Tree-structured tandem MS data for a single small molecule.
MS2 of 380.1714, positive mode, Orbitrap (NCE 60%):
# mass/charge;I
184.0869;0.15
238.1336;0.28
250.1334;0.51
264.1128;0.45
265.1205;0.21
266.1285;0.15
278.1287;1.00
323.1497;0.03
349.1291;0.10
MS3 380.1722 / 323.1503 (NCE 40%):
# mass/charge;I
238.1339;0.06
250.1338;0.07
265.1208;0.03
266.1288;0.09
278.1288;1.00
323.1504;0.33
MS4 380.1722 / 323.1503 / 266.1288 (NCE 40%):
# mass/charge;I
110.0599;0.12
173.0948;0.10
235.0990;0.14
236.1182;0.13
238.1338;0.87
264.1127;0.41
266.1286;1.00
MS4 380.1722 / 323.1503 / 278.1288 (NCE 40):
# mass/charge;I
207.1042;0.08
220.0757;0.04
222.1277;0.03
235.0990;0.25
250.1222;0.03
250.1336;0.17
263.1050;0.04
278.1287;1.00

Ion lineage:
C20H22N5O3+, minus C2H3NO gives C18H19N4O2+, minus C2H3NO gives C16H16N3O+
C20H22N5O3+, minus C2H3NO gives C18H19N4O2+, minus CH3NO gives C17H16N3O+
1. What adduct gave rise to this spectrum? [M+H]+
2. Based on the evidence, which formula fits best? C20H21N5O3
3. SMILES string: CNC(=O)NC(=O)Cn1c2c(c(=O)n3nc(-c4cccc(C)c4)cc13)CCC2
